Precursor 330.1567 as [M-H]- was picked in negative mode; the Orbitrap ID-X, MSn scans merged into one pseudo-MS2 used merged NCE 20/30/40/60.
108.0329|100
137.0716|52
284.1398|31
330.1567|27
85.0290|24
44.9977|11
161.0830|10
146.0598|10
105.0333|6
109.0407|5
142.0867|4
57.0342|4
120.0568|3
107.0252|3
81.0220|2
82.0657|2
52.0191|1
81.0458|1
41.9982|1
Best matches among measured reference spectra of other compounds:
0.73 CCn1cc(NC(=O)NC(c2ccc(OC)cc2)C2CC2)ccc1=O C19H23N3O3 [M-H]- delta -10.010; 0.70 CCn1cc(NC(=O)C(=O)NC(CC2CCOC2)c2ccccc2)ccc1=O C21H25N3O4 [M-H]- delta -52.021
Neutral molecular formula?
C16H21N5O3
For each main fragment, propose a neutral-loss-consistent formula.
161.0830 C8H9N4-, 146.0598 C7H6N4-, 137.0716 C7H9N2O-, 108.0329 C5H4N2O-, 85.0290 C4H5O2-
Identify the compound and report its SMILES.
Cc1nn(C)c2ncc(NC(=O)N3CCOC4(CCOC4)C3)cc12
